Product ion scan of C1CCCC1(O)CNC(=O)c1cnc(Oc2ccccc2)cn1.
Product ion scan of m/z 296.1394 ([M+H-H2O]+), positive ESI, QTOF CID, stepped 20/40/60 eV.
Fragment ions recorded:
| m/z | rel. int. | ion |
|---|---|---|
| 77.0388 | 43 | C6H5+ |
| 79.0545 | 23 | C6H7+ |
| 81.0701 | 61 | C6H9+ |
| 89.0388 | 17 |  |
| 116.0497 | 42 |  |
| 144.0447 | 50 |  |
| 171.0556 | 65 | C10H7N2O+ |
| 199.0506 | 99 | C11H7N2O2+ |
| 216.0772 | 100 | C11H10N3O2+ |
| 228.0772 | 4 | C12H10N3O2+ |
| 296.1398 | 26 | C17H18N3O2+ |
